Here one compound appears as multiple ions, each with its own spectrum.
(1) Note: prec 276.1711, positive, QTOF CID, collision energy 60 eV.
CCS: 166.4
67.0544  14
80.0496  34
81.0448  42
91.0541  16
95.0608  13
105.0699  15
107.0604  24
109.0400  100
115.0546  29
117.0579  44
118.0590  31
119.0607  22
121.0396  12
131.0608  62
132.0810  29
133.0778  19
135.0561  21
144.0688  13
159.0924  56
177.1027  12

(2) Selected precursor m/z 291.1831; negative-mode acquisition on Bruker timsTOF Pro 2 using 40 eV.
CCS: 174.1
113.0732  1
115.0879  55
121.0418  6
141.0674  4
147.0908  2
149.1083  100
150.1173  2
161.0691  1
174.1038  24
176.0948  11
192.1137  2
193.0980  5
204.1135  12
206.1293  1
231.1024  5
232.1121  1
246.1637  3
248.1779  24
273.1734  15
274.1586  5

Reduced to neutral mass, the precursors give 292.1904 from 276.1711 as [M+H-NH3]+, 292.1904 from 291.1831 as [M-H]-.
formula	C15H24N4O2
fragments	from the [M-H]- precursor, 273.1734 C15H21N4O-; 248.1779 C14H22N3O-; 174.1038 C10H12N3-; 149.1083 C9H13N2-; 115.0879 C5H11N2O-
smiles	CC(C)N(CC(N)=O)C(=O)c1c[nH]nc1C1CCCCC1
name	2-[1-(3-cyclohexyl-1H-pyrazol-4-yl)-N-(propan-2-yl)formamido]acetamide
